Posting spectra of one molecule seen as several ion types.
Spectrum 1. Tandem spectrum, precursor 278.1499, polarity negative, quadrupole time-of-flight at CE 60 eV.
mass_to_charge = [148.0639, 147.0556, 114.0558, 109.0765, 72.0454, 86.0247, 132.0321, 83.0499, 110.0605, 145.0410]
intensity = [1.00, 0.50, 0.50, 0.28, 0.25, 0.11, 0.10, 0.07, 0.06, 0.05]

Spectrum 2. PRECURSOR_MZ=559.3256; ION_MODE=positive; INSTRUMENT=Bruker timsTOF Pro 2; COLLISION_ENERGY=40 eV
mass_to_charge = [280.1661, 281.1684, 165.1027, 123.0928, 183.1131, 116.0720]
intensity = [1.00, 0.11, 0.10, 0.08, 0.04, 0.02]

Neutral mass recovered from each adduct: 279.1572 from 278.1499 as [M-H]-; 279.1592 from 559.3256 as [2M+H]+.
Formula	C14H21N3O3
Fragments	from the [M-H]- precursor, 148.0639 C8H8N2O-, 147.0556 C8H7N2O-, 114.0558 C5H8NO2-, 109.0765 C6H9N2-, 72.0454 C3H6NO-
Smiles	Cc1nn(C)c(C)c1CCC(=O)N(CC(=O)O)C1CC1
